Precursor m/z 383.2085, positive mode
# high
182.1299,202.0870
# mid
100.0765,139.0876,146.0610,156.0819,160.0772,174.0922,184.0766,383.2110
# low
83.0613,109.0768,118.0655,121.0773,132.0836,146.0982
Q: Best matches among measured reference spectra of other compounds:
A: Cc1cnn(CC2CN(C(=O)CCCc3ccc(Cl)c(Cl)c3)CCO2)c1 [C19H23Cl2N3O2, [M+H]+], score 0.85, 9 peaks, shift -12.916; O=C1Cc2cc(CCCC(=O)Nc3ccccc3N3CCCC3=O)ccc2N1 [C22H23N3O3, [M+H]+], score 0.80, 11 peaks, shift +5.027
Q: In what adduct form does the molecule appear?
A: [M+H]+
Q: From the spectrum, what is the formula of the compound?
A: C21H26N4O3
Q: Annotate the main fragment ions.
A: 202.0870 C12H12NO2+, 182.1299 C9H16N3O+, 146.0610 C9H8NO+
Q: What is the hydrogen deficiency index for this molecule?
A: 11
Q: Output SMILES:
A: Cc1cnn(CC2CN(C(=O)CCCc3ccc4c(c3)CC(=O)N4)CCO2)c1
Q: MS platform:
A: Bruker timsTOF Pro 2
Q: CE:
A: 40 eV
Q: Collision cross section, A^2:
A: 182.7
